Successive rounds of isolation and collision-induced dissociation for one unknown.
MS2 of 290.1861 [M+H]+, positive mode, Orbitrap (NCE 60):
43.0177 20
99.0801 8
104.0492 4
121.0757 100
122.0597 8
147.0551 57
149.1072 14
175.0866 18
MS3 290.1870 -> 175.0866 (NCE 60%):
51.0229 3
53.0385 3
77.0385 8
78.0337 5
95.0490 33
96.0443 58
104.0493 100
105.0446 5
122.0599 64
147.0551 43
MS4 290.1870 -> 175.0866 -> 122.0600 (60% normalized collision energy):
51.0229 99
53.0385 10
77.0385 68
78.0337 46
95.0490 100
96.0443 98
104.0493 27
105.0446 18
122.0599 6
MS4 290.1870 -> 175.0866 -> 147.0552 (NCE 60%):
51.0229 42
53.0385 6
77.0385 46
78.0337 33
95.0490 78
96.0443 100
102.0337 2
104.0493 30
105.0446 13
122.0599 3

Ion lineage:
C16H24N3O2+ -(C6H13NO)-> C10H11N2O+ -(C3H3N)-> C7H8NO+
C16H24N3O2+ -(C6H13NO)-> C10H11N2O+ -(C2H4)-> C8H7N2O+
1. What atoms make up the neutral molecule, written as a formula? C16H23N3O2
2. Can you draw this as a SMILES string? CC1OCCC1(C)NC(=O)Nc1ccc(C2CCC2)cn1
